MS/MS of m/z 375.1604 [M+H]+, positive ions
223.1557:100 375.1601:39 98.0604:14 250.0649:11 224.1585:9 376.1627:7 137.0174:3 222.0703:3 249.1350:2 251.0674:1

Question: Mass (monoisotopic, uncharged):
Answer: 374.1525
Question: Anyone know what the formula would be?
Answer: C17H22N6O2S
Question: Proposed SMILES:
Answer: CC(C)Cn1ncnc1CN1CCOCC1c1nc(-c2cccs2)no1
Question: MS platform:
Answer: Bruker timsTOF Pro 2
Question: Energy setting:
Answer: 20 eV
Question: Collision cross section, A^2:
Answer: 187.4
